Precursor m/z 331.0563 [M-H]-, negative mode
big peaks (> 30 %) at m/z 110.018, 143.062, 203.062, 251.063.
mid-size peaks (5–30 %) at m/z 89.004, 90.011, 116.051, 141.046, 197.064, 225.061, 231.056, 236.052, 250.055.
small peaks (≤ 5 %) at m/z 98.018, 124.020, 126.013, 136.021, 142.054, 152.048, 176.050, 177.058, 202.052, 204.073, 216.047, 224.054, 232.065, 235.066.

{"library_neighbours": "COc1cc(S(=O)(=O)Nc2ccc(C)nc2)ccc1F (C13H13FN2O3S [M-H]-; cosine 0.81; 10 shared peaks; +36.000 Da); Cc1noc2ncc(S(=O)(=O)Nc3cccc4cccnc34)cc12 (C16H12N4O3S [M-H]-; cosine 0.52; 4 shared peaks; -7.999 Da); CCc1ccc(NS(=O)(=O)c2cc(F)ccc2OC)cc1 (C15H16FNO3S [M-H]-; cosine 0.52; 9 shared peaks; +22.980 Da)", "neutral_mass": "332.0631", "candidate_formulas": "C9H13FN8OS2 (-0.6 ppm), C16H13FN2O3S (+1.5 ppm), C11H9ClN10O (-4.1 ppm), C13H17FN2O3S2 (-8.7 ppm); 97 CHNOPSFCl formulas within 10 ppm", "formula": "C16H13FN2O3S", "fragments": "143.062 C9H7N2-, 141.046 C9H5N2-, 110.018 C6H3FO-, 90.011 C6H2O-, 89.004 C6HO-", "groups": "methoxy, sulfonamide, benzene ring, pyridine, aryl fluoride", "smiles": "COc1cc(S(=O)(=O)Nc2cnc3ccccc3c2)ccc1F", "instrument": "Bruker timsTOF Pro 2", "collision_energy": "60 eV", "ccs": "173.2"}
